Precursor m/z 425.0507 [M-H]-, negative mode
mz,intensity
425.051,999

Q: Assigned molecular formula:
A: C21H19BrN2O3
Q: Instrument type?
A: Orbitrap ID-X
Q: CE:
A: NCE 20%
